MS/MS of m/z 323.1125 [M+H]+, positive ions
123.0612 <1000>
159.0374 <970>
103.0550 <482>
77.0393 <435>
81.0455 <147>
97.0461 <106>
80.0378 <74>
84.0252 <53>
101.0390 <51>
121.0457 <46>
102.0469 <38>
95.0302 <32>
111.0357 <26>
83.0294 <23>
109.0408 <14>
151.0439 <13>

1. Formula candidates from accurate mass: C17H17ClF2N2 (+1.2 ppm), C12H22F4OS2 (+1.3 ppm), C15H13F3N4O (+3.3 ppm), C15H16F2N4S (-3.6 ppm), C13H10N10O (+4.1 ppm); 63 CHNOPSFCl formulas within 10 ppm
2. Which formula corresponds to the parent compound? C15H13F3N4O
3. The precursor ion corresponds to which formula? C15H14F3N4O+
4. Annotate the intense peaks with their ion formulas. 101.0390 C8H5+
5. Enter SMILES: Cc1cccc(Cc2noc(-c3cc(C(F)F)n(C)n3)n2)c1F
6. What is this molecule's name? 5-[5-(difluoromethyl)-1-methyl-1H-pyrazol-3-yl]-3-[(2-fluoro-3-methylphenyl)methyl]-1,2,4-oxadiazole
7. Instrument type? Bruker timsTOF Pro 2
8. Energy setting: 60 eV
9. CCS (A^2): 170.1
